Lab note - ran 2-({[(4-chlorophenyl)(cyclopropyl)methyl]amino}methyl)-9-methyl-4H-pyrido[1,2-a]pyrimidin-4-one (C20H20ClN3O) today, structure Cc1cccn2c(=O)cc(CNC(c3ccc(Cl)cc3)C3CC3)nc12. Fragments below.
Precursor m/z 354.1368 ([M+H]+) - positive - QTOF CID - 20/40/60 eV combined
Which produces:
115.055 : 0.10
125.016 : 0.24
127.055 : 0.04
128.063 : 0.08
129.071 : 0.32
130.078 : 0.43
165.047 : 1.00
354.139 : 0.02
